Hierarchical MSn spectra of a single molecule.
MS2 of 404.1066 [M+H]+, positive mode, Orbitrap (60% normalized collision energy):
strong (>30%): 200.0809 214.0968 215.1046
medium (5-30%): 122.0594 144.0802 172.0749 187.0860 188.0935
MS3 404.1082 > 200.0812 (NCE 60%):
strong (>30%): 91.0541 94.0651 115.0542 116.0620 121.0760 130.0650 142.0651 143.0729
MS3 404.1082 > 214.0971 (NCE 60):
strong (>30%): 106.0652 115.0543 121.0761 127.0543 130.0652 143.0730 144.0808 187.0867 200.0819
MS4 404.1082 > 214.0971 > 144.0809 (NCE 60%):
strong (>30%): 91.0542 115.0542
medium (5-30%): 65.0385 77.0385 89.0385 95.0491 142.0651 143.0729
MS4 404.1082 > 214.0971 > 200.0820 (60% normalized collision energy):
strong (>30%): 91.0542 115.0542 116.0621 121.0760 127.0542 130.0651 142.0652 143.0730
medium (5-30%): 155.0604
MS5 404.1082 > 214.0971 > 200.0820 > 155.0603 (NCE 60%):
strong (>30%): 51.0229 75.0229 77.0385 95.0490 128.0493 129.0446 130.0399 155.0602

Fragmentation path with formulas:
C19H19FN3O4S+ -(C8H9FO3S)-> C11H10N3O+
C19H19FN3O4S+ -(C7H7FO3S)-> C12H12N3O+ -(CH2)-> C11H10N3O+ -(CH3NO)-> C10H7N2+
Identify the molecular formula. C19H18FN3O4S
Predicted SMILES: O=S(=O)(Nc1cc(-c2ccc(OC)nn2)ccc1C)c1ccc(OC)c(F)c1
